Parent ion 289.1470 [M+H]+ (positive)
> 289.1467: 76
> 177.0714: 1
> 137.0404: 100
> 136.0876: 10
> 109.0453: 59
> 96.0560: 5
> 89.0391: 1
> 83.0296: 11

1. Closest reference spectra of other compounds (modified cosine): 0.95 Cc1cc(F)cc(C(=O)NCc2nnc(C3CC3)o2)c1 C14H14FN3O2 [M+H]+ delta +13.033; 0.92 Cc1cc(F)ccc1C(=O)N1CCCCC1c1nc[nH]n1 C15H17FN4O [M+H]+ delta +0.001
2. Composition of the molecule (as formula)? C15H17FN4O
3. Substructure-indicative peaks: 109.0453 = fluorobenzyl
4. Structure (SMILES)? Cc1cc(F)ccc1C(=O)NCc1nnc(C)n1C1CC1
5. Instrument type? Bruker timsTOF Pro 2
6. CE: 20/40/60 eV combined
